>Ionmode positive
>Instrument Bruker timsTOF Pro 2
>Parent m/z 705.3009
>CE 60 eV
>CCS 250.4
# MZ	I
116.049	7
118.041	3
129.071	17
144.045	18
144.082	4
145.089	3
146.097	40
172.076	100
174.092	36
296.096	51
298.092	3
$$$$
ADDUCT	[2M+H]+
FORMULA	C17H24N2O4S
SMILES	COCCS(=O)(=O)N(Cc1ccc(C(=O)NC2CC2)cc1)C1CC1
NAME	N-cyclopropyl-4-[(N-cyclopropyl-2-methoxyethanesulfonamido)methyl]benzamide
